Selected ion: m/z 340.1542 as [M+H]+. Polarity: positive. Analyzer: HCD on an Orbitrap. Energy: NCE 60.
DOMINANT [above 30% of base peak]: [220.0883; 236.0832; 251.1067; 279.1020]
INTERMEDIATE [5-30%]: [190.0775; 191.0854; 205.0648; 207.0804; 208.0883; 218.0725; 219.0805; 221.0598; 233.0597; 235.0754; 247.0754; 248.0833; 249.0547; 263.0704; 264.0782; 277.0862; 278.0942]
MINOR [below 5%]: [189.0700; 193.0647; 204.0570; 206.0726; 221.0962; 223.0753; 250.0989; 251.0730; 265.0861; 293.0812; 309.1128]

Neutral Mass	339.1471
Formula	C20H21NO4
Class	Alkaloids and derivatives > Aporphines
Groups	methoxy; tertiary amine; benzene ring
Name	L-dicentrine
Smiles	COc1cc2c(cc1OC)-c1c3c(cc4c1C(C2)N(C)CC4)OCO3
